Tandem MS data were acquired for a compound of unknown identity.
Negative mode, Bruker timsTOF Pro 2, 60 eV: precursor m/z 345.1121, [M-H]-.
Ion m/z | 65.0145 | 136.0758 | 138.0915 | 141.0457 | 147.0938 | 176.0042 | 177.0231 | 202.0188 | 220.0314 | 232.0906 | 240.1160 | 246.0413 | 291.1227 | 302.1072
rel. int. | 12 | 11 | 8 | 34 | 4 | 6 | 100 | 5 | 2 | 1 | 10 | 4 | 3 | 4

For [M-H]- the neutral molecule weighs 345.1121 + 1.0073 = 346.1194.
Elemental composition C17H19ClN4O2 (-0.8 ppm, RDBE 10), picked from 85 formulas within 10 ppm.
MS2 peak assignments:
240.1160 C14H14N3O-, loss of C3H4ClNO
202.0188 C10H5ClN3-, loss of C7H13NO2
177.0231 C9H6ClN2-, loss of C8H12N2O2
141.0457 C9H5N2-, loss of C8H13ClN2O2
138.0915 C8H12NO-, loss of C9H6ClN3O
136.0758 C8H10NO-, loss of C9H8ClN3O
65.0145 C3HN2-, loss of C14H17ClN2O2
Substructure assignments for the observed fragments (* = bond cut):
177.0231 *c1cc(-c2ccccc2Cl)[nH]n1
141.0457 *c1cc(-c2ccccc2*)[nH]n1
65.0145 *c1cc(*)[nH]n1
Structure: C1CC(CC(N)=O)CCN1C(=O)c1cc(-c2ccccc2Cl)[nH]n1 (C17H19ClN4O2).
